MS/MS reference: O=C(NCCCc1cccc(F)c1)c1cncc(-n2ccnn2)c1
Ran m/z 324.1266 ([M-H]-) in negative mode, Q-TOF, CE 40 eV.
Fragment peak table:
over 30%: [145.051 [C7H5N4-]]
5 to 30%: [90.035 [C6H4N-] 116.037 117.045 [C7H5N2-]]
up to 5%: [68.026 [C2H2N3-] 91.030 [C5H3N2-] 115.030 [C7H3N2-]]
